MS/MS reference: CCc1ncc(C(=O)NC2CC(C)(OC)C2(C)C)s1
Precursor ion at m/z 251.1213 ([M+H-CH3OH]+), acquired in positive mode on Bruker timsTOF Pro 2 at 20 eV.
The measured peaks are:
> (140.0171,100) "C6H6NOS+"
> (251.1215,22) "C13H19N2OS+"
> (95.0855,17) "C7H11+"
> (112.0210,12) "C5H6NS+"
> (195.0582,8) "C9H11N2OS+"
> (183.0598,5) "C8H11N2OS+"
> (93.0693,4) "C7H9+"
> (169.0563,4)
> (157.0430,3) "C6H9N2OS+"
